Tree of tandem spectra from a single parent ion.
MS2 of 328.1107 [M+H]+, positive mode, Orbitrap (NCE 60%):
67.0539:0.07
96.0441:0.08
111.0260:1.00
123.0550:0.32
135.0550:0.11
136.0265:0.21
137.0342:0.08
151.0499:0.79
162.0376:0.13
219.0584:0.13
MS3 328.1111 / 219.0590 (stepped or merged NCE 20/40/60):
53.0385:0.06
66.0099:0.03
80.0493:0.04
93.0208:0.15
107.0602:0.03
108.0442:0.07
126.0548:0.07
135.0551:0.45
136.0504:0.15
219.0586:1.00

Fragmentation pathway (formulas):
C17H18N3O2S+, minus C6H7NO gives C11H11N2OS+
1. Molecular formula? C17H17N3O2S
2. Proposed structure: COc1ccc(NC(=O)CC(c2ccsc2)n2cccc2)cn1
